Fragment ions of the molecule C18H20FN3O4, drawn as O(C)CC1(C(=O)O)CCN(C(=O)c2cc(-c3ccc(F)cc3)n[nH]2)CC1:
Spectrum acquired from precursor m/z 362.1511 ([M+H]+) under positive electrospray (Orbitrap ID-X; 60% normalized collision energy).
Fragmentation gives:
tall [over 30%]: 207.0567 | medium [5 to 30%]: 96.0807; 133.0449; 134.0400; 189.0462 | short [up to 5%]: 128.1069; 156.1020; 161.0511
